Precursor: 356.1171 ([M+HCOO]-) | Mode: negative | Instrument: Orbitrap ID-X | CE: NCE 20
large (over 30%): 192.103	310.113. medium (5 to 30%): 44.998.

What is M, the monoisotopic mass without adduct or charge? 311.1191. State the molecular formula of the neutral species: C15H21NO4S. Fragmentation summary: 310.113 C15H20NO4S-, 192.103 C11H14NO2-. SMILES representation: CC(C)c1ccc(OCC(=O)NC2CCS(=O)(=O)C2)cc1.
